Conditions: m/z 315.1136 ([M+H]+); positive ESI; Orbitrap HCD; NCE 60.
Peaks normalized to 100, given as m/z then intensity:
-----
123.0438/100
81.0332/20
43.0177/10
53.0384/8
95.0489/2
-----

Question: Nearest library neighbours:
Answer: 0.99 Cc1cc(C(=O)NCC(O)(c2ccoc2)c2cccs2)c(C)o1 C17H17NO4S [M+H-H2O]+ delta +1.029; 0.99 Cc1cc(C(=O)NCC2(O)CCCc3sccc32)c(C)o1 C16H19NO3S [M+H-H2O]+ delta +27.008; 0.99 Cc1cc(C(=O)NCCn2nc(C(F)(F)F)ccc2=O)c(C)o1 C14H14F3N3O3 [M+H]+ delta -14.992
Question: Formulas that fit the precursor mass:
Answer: C9H16F6N2O3 (-0.6 ppm), C17H15FN2O3 (-1.1 ppm), C11H21Cl2FN4O (-4.2 ppm), C14H16F2N2O4 (-4.7 ppm); 29 CHNOPSFCl formulas within 5 ppm
Question: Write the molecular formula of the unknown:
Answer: C17H15FN2O3
Question: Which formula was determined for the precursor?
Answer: C17H16FN2O3+
Question: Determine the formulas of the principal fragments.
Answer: 123.0438 C7H7O2+, 81.0332 C5H5O+, 43.0177 C2H3O+
Question: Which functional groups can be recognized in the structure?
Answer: amide, benzene ring, furan, aryl fluoride
Question: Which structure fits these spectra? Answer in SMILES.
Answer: Cc1cc(C(=O)NCc2cc(-c3ccc(F)cc3)on2)c(C)o1
